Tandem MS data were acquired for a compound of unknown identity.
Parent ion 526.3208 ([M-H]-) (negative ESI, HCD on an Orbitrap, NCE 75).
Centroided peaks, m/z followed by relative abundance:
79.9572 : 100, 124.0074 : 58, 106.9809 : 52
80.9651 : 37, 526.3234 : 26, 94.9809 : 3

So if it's [M-H]-, the molecule itself is 526.3208 + 1.0073 = 527.3281 Da.
55 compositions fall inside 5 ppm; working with C28H49NO6S (0.0 ppm; RDBE 5).
Candidate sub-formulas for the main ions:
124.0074 C2H6NO3S-, loss of C26H42O3; taurine
106.9809 C2H3O3S-, loss of C26H45NO3
94.9809 CH3O3S-, loss of C27H45NO3
80.9651 HO3S-, loss of C28H47NO3
79.9572 O3S-, loss of C28H48NO3; SO3 radical anion
Possible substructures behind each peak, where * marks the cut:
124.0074 *NCCS(=O)(=O)O
106.9809 *CCS(=O)(=O)O
94.9809 *CS(=O)(=O)O
80.9651 *S(=O)(=O)O
The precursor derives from Tauro-Obeticholic acid (C28H49NO6S), SMILES CCC1C(O)C2C3CCC(C(C)CCC(=O)NCCS(=O)(=O)O)C3(C)CCC2C2(C)CCC(O)CC12.
